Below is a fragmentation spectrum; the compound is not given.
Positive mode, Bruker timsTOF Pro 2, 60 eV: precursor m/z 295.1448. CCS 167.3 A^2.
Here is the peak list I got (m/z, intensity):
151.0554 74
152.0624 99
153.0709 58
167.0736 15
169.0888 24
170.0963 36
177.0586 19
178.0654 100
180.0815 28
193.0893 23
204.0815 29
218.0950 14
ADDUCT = [M+H]+
FORMULA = C18H18N2O2
GROUPS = amide; lactam; benzene ring
SMILES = N1CC(C(=O)Nc2ccccc2-c2ccccc2)CCC1=O
